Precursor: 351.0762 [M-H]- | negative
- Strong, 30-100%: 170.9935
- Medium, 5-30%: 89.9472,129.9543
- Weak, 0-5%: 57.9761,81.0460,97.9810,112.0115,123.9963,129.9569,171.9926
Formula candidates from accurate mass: C7H19ClF2N8S2 (+1.2 ppm), C15H17FN4OS2 (+2.0 ppm), C20H14F2N2S (-3.1 ppm); 123 CHNOPSFCl formulas within 10 ppm. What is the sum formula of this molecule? C15H17FN4OS2. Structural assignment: C=CCNc1nnc(SCC(=O)N(C)Cc2ccc(F)cc2)s1. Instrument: Bruker timsTOF Pro 2. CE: 40 eV. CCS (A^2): 179.2.
